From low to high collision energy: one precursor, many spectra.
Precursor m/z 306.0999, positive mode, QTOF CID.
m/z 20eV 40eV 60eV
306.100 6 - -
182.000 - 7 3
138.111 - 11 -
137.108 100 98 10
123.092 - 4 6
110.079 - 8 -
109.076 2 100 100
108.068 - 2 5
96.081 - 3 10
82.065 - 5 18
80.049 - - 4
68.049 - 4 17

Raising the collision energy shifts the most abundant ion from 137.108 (C8H13N2+) to 109.076 (C6H9N2+).
- which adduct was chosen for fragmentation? [M+H]+
- For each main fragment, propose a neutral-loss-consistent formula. 137.108 C8H13N2+, 109.076 C6H9N2+
- Neutral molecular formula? C11H14F3N5S
- Proposed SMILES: C(F)(F)(F)c1nnc(NCc2c(C)nn(CC)c2C)s1
